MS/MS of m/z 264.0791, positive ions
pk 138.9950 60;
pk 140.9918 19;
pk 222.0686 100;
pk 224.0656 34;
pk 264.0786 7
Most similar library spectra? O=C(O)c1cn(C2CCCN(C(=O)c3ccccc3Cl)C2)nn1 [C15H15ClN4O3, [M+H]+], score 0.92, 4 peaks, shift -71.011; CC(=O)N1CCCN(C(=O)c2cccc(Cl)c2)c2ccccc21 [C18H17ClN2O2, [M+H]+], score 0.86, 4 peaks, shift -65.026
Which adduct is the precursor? [M+H-NH3]+
Identify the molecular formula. C14H17ClN2O2
Looking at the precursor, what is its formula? C14H15ClNO2+
Assign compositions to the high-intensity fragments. 222.0686 C12H13ClNO+, 138.9950 C7H4ClO+
SMILES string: c1c(Cl)cccc1C(=O)N1CCCCC1CC(N)=O
Identified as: 2-[1-(3-chlorobenzoyl)piperidin-2-yl]acetamide
Which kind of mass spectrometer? Bruker timsTOF Pro 2
Which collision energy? 20 eV
CCS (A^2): 157.2
